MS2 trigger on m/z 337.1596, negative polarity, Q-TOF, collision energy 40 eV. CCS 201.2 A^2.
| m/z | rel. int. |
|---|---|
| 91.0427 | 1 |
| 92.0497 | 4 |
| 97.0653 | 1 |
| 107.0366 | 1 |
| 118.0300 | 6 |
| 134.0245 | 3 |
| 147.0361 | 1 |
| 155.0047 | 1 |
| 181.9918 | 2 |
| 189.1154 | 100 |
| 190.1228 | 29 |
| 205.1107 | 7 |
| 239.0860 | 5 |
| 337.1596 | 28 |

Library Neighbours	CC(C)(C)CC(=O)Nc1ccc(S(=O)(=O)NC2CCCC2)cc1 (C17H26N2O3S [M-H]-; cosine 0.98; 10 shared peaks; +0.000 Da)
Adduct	[M-H]-
Candidate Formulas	C17H26N2O3S (+1.4 ppm), C17H24ClFN4 (-1.4 ppm), C18H19FN6 (+4.0 ppm), C17H23FN2O4 (+8.0 ppm); 43 CHNOPSFCl formulas within 10 ppm
Formula	C17H26N2O3S
Precursor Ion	C17H25N2O3S-
Fragments	190.1228 C12H16NO-; 189.1154 C12H15NO-; 118.0300 C7H4NO-
Smiles	c1(S(=O)(=O)NC2CCCC2)ccc(NC(=O)CCC(C)C)cc1
